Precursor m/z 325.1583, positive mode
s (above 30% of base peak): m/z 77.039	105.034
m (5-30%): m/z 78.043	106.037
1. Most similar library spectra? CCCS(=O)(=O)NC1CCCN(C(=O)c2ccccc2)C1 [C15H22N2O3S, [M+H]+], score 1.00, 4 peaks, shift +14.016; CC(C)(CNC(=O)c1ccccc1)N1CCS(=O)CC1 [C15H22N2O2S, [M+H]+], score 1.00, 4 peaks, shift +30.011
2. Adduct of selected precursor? [M+H]+
3. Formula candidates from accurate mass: C16H24N2O3S (+0.8 ppm), C16H22ClFN4 (-2.1 ppm), C17H17FN6 (+3.6 ppm), C18H22F2O3 (-8.3 ppm); 39 CHNOPSFCl formulas within 10 ppm
4. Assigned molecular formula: C16H24N2O3S
5. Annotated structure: CCCCS(=O)(=O)NC1CCCN(C(=O)c2ccccc2)C1
6. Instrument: Bruker timsTOF Pro 2
7. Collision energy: 60 eV
8. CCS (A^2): 175.5
